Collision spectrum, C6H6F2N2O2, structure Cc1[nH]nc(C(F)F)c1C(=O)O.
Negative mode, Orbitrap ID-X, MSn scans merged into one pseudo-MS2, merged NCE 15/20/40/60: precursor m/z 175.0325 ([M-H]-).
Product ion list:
42.9987 12
50.0034 36
51.0238 15
63.0239 26
65.9984 19
79.0188 37
107.0138 21
111.0362 100 C5H4FN2-
131.0423 40 C5H5F2N2-
135.0198 65 C6H3N2O2-
155.0260 50 C6H4FN2O2-
175.0319 7 C6H5F2N2O2-
